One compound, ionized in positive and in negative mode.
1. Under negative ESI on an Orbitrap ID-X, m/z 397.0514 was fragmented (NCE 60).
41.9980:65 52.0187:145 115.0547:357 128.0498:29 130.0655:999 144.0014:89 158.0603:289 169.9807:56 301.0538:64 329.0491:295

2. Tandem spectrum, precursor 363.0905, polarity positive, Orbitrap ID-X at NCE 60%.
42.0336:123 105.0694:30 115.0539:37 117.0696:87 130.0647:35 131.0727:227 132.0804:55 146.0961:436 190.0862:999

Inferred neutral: 362.0820 from 397.0514 as [M+Cl]-, 362.0832 from 363.0905 as [M+H]+
Q: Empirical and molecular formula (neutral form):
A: C18H16ClFN2O3
Q: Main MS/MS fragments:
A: from the [M+Cl]- precursor, 329.0491 C17H11ClFN2O2-, 158.0603 C10H8NO-, 130.0655 C9H8N-, 115.0547 C9H7-, 52.0187 C3H2N-
Q: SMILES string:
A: c1c(NC(=O)C2c3ccccc3CCN2C(=O)OC)ccc(F)c1Cl
